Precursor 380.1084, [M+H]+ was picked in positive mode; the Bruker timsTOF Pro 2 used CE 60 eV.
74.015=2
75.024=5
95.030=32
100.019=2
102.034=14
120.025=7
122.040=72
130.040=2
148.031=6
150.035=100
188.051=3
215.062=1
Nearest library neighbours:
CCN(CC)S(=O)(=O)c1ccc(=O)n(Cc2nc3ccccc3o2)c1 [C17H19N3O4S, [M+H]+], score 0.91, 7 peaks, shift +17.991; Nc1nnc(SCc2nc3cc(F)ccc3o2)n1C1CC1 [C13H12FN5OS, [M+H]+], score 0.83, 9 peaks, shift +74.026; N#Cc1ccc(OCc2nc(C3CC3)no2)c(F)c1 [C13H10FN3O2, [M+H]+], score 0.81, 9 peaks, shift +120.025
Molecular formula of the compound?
C17H18FN3O4S
Which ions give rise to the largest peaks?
150.035 C8H5FNO+; 122.040 C7H5FN+; 120.025 C7H3FN+; 102.034 C7H4N+
Substructure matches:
sulfonamide; benzene ring; pyridine; aryl fluoride
2D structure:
c1(=O)ccc(S(=O)(=O)N(CC)CC)cn1Cc1nc2cc(F)ccc2o1
Identify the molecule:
N,N-diethyl-1-[(5-fluoro-1,3-benzoxazol-2-yl)methyl]-6-oxo-1,6-dihydropyridine-3-sulfonamide
